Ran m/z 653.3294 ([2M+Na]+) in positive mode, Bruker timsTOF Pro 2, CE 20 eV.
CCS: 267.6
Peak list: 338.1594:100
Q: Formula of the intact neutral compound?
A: C16H21N5O2
Q: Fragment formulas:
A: 338.1594 C16H21N5NaO2+
